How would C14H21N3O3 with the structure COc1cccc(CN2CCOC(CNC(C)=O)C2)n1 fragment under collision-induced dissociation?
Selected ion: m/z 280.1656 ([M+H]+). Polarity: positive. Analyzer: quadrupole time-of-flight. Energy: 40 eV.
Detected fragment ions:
122.0604 (100), 165.1028 (29), 77.0385 (13), 79.0542 (11), 92.0494 (9), 112.0771 (8), 94.0655 (8), 79.0416 (7), 107.0370 (5), 221.1288 (4), 148.0757 (4), 195.1139 (3), 238.1541 (3), 110.0602 (2), 207.1089 (2)
